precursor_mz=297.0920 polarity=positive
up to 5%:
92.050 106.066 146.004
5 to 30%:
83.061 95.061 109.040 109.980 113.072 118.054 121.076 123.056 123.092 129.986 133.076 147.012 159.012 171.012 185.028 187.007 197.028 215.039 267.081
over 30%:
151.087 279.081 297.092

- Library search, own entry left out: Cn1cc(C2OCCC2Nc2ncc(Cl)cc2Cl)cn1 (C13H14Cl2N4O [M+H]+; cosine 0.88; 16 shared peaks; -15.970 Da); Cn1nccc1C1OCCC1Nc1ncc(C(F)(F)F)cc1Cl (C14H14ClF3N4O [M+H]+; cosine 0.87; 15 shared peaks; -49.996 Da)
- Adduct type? [M+H]+
- Formula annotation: C13H14ClFN4O
- Neutral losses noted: H2O (water) to 279.081, CH2O (formaldehyde) to 267.081
- Annotated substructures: pyridine, pyrazole, aryl fluoride, aryl chloride
- Any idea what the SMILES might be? Cn1nccc1C1OCCC1Nc1ncc(Cl)cc1F
- Assigned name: 5-chloro-3-fluoro-N-[(2S,3S)-2-(1-methyl-1H-pyrazol-5-yl)oxolan-3-yl]pyridin-2-amine
- Which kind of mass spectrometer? Bruker timsTOF Pro 2
- Energy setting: stepped 20/40/60 eV
- Collision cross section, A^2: 166.2
